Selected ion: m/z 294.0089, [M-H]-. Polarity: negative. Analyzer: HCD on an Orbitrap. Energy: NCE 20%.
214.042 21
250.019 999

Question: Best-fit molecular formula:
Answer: C14H11Cl2NO2
Question: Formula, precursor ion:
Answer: C14H10Cl2NO2-
Question: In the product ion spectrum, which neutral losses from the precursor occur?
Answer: CO2 (carbon dioxide) to 250.019
Question: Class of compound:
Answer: Benzene and substituted derivatives / Halobenzenes
Question: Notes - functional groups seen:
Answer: carboxylic acid; aniline nitrogen; benzene ring; aryl chloride
Question: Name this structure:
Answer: diclofenac
Question: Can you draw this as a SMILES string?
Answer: O=C(O)Cc1ccccc1Nc1c(Cl)cccc1Cl
